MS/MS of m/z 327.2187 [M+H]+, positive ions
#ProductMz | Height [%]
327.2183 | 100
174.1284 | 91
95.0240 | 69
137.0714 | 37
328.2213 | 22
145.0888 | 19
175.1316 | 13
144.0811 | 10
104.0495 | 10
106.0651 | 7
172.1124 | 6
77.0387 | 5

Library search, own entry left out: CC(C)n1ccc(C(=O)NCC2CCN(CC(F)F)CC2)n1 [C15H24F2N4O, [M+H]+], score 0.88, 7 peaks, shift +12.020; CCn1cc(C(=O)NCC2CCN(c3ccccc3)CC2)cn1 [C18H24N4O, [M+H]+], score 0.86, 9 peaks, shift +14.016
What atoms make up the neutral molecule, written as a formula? C19H26N4O
Diagnostic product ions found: 77.0387 = phenyl
SMILES: CC(C)n1ccc(C(=O)NCC2CCN(c3ccccc3)CC2)n1
Which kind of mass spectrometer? Bruker timsTOF Pro 2
Collision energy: 20/40/60 eV combined
CCS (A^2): 183.1
